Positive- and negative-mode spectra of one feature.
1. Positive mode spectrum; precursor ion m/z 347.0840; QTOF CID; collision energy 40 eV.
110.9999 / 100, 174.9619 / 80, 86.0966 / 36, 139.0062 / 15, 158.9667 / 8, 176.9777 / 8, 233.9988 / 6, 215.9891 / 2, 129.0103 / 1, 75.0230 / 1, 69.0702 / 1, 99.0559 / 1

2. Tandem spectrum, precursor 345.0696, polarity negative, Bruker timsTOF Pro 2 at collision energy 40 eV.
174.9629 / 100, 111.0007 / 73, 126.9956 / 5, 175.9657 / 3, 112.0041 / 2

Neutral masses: 346.0767 from 347.0840 as [M+H]+, 346.0769 from 345.0696 as [M-H]-.
{"formula": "C14H19ClN2O4S", "fragments": "from the [M-H]- precursor, 174.9629 C6H4ClO2S-, 111.0007 C6H4Cl-", "smiles": "CC1(C)CC1NC(=O)C(CO)NS(=O)(=O)c1ccc(Cl)cc1"}
